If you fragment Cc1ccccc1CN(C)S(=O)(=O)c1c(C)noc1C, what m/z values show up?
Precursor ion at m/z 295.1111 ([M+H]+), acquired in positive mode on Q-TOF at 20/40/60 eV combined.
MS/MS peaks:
# tall (> 30 %)
105.0700 / 160.0063 / 203.0489
# medium (5–30 %)
77.0387 / 79.0542 / 97.0523 / 103.0544 / 117.9957 / 295.1108
# short (≤ 5 %)
134.0960 / 189.0337 / 205.0466
Collision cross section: 159.1
